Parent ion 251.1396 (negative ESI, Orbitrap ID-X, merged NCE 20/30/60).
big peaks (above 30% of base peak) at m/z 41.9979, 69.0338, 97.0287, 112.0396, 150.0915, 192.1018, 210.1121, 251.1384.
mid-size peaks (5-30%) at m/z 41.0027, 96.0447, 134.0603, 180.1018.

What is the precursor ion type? [M-H]-. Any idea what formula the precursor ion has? C13H19N2O3-. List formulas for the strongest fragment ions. 210.1121 C11H16NO3-; 192.1018 C11H14NO2-; 112.0396 C5H6NO2-; 97.0287 C5H5O2-; 96.0447 C5H6NO-; 69.0338 C4H5O-; 41.9979 CNO-; 41.0027 C2HO-. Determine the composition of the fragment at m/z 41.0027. C2HO-. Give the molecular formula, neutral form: C13H20N2O3. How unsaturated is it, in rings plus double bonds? 5. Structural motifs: amide; alcohol. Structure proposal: Cc1noc(C)c1CC(=O)NC1(CO)CCCC1.
